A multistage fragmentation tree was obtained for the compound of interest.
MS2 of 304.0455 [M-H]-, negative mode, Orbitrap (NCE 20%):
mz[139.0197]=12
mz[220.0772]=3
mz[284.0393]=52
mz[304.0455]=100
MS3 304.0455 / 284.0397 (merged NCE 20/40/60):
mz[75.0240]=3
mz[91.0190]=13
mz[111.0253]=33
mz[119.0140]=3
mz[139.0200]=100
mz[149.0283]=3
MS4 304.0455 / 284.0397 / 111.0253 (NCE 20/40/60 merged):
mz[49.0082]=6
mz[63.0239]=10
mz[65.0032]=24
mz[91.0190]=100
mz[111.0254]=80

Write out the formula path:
C12H12F2NO4S-, minus FH gives C12H11FNO4S-
Formula: C12H13F2NO4S
Smiles: C(=O)(NS(=O)(=O)c1cc(F)c(C)cc1F)C1(C)COC1
